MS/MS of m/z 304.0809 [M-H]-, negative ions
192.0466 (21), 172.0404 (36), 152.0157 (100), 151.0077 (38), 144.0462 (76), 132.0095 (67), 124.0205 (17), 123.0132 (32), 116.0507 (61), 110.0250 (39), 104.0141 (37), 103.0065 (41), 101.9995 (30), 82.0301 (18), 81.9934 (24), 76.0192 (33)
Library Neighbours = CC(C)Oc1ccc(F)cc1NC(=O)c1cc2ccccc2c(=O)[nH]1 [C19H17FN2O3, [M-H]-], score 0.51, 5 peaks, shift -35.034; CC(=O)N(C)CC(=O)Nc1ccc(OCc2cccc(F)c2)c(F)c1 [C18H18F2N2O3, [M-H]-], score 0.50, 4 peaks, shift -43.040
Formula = C13H14F3NO4
Fragments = 132.0095 C7H2NO2-, 110.0250 C5H4NO2-
Smiles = O=C(O)c1coc(C(=O)N(CC2CCC2)CC(F)(F)F)c1
Name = 5-[(cyclobutylmethyl)(2,2,2-trifluoroethyl)carbamoyl]furan-3-carboxylic acid
Instrument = Bruker timsTOF Pro 2
Collision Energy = 40 eV
Ccs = 172.5
